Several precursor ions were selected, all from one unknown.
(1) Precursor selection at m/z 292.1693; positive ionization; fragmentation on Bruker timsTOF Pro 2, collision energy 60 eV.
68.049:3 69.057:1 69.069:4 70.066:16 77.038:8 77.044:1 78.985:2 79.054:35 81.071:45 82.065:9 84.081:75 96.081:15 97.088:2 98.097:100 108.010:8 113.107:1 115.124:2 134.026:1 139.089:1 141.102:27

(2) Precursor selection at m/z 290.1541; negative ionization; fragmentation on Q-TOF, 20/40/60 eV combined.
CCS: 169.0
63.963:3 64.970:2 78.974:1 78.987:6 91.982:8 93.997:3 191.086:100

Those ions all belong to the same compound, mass 291.1620 from 292.1693 as [M+H]+; 291.1614 from 290.1541 as [M-H]-.
formula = C12H25N3O3S
fragments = from the [M+H]+ precursor, 141.102 C7H13N2O+, 98.097 C6H12N+, 84.081 C5H10N+, 81.071 C6H9+, 79.054 C6H7+
smiles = CCC(C)NC(=O)N1CCCCC1CNS(C)(=O)=O
